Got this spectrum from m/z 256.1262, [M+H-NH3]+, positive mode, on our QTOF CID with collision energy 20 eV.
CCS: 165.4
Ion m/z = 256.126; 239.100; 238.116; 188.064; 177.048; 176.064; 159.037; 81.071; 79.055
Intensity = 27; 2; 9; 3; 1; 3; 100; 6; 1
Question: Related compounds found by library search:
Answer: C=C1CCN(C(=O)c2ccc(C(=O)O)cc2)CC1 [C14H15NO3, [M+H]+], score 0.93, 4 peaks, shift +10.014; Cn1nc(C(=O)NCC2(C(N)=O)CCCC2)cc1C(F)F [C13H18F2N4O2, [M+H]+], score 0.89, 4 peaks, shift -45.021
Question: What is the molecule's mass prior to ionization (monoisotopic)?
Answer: 272.1449
Question: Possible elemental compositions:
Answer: C12H18F2N4O (+2.2 ppm), C14H24O3S (+3.1 ppm), C15H17FN4 (+6.4 ppm); 10 CHNOPSFCl formulas within 10 ppm
Question: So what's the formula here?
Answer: C12H18F2N4O
Question: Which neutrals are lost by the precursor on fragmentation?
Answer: H2O (water) to 238.116
Question: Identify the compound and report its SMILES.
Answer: Cn1nc(C(=O)NC(C)(CN)C2CC2)cc1C(F)F
